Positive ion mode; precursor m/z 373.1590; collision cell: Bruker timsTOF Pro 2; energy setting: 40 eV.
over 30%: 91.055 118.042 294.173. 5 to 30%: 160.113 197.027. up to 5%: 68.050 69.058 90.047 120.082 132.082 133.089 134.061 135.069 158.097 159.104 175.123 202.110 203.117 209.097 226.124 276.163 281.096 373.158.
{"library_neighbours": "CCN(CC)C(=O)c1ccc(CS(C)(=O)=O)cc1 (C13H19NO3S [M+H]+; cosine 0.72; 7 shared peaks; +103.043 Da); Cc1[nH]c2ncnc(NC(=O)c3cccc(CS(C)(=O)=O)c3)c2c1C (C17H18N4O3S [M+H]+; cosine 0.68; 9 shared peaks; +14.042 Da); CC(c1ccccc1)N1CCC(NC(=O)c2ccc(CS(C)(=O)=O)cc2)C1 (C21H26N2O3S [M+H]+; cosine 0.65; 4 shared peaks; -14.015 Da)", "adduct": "[M+H]+", "formula": "C20H24N2O3S", "precursor_ion": "C20H25N2O3S+", "groups": "amide, sulfone, tertiary amine, benzene ring, pyrrolidine", "smiles": "CS(=O)(=O)Cc1ccc(C(=O)NC2CCN(Cc3ccccc3)C2)cc1", "name": "N-(1-benzylpyrrolidin-3-yl)-4-(methanesulfonylmethyl)benzamide"}
